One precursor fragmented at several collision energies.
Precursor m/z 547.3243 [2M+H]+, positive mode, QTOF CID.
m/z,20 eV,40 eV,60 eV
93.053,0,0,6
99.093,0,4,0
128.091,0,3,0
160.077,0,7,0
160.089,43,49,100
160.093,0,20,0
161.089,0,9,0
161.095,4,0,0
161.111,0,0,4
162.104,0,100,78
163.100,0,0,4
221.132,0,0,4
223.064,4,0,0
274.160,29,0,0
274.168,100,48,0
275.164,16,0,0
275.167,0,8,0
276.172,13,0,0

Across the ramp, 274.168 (C14H20N5O+) is the base peak at the low end and 160.089 (C9H10N3+) at the high end.
Which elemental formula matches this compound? C14H19N5O. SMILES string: Cc1nn(C)c2ncc(CN3CC(=O)NC(C)C3)cc12. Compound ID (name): 4-({1,3-dimethyl-1H-pyrazolo[3,4-b]pyridin-5-yl}methyl)-6-methylpiperazin-2-one.
